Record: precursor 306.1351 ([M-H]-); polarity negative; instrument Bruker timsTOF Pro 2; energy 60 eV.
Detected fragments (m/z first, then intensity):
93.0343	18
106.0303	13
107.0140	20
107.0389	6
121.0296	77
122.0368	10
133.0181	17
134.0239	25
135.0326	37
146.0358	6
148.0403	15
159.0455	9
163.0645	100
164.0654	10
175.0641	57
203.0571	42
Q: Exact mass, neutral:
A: 307.1420
Q: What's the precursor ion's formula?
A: C16H20NO5-
Q: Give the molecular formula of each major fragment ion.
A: 175.0641 C10H9NO2-, 163.0645 C9H9NO2-, 135.0326 C7H5NO2-, 134.0239 C7H4NO2-, 121.0296 C7H5O2-
Q: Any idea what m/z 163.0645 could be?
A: C9H9NO2-
Q: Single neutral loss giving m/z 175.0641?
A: C6H11O3
Q: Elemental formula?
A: C16H21NO5
Q: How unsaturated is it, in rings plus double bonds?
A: 7
Q: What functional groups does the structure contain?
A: carboxylic acid, amide, methoxy, benzene ring
Q: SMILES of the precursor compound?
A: CCN(Cc1ccc(OC)c(OC)c1)C(=O)C1CC1C(=O)O
